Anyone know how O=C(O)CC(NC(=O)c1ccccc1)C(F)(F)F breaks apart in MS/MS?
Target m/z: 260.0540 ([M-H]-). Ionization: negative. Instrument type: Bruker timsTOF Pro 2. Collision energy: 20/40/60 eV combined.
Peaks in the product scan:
mz,rel_int,annotation
95.0116,2,C3H2F3-
120.0456,100,C7H6NO-
139.0014,8,C4H2F3O2-
176.0515,10,C10H7FNO-
196.0578,59,C10H8F2NO-
260.0536,29,C11H9F3NO3-
Collision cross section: 151.8
